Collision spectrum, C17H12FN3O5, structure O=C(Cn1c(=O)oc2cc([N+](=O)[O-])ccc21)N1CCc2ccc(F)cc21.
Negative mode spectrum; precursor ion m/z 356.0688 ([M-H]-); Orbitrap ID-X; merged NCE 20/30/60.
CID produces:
105.0221 50
134.0413 37
163.0146 47
191.0098 71
192.0172 48
204.0461 100
219.0042 58
356.0682 49
